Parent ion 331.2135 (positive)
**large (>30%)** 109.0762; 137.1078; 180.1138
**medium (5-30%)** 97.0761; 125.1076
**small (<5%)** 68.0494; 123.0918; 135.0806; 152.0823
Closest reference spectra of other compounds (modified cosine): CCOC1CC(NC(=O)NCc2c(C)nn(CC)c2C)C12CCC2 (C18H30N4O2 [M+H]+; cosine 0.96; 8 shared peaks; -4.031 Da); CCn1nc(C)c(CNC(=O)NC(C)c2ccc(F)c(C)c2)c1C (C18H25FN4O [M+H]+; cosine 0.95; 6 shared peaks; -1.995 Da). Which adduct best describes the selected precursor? [M+H]+. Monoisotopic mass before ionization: 330.2056. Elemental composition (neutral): C18H26N4O2. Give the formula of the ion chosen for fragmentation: C18H27N4O2+. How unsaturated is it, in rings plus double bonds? 8. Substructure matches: methoxy; urea; benzene ring; pyrazole. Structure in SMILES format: CCn1nc(C)c(CNC(=O)NCCc2ccccc2OC)c1C. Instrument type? Bruker timsTOF Pro 2. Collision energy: 40 eV. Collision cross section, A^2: 180.8.
